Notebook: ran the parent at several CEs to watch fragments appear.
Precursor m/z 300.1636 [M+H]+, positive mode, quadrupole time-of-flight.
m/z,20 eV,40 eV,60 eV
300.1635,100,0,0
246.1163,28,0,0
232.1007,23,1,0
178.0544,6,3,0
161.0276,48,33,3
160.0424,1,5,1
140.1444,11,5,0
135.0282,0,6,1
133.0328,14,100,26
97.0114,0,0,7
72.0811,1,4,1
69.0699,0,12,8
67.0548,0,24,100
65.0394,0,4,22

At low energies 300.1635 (C15H26NO3S+) dominates the spectrum; 67.0548 (C5H7+) does so at high energies.
Determine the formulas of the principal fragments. 246.1163 C11H20NO3S+, 232.1007 C10H18NO3S+, 161.0276 C6H9O3S+, 140.1444 C9H18N+, 133.0328 C5H9O2S+, 69.0699 C5H9+, 67.0548 C5H7+, 65.0394 C5H5+. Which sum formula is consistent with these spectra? C15H25NO3S. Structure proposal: O=C(C1CCS(=O)(=O)CC1)N(CC1CCC1)CC1CC1.
